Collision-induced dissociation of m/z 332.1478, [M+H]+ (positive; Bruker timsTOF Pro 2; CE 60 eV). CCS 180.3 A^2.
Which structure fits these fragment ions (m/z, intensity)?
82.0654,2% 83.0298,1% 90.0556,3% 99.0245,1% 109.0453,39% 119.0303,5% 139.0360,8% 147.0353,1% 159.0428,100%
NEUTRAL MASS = 331.1395
PRECURSOR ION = C16H21F3NO3+
FRAGMENTS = 159.0428 C8H6F3+, 109.0453 C7H6F+
FORMULA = C16H20F3NO3
GROUPS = ester, amide, benzene ring, trifluoromethyl
SMILES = CN(CC(=O)OC(C)(C)C)C(=O)Cc1ccc(C(F)(F)F)cc1
